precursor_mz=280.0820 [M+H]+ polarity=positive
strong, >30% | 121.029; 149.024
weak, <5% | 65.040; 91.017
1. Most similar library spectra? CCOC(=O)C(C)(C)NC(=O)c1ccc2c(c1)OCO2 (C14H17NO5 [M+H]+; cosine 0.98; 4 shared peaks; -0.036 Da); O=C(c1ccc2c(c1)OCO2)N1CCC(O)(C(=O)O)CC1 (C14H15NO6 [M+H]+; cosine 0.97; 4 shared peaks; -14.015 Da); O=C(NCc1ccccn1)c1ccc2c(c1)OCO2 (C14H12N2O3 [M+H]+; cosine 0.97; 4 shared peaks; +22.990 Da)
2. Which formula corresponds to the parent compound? C13H13NO6
3. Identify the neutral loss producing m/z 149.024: C5H9NO3
4. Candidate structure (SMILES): O=C(O)C1CN(C(=O)c2ccc3c(c2)OCO3)CCO1
5. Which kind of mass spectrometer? Bruker timsTOF Pro 2
6. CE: 60 eV
